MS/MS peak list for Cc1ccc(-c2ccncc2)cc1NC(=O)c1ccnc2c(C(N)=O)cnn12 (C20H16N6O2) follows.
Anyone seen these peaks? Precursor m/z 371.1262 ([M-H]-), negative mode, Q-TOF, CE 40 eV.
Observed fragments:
{"ions": {"161.0472": [100, "C7H5N4O-"], "118.0409": [8, "C6H4N3-"], "91.0304": 5}}
Ion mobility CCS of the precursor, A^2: 196.0
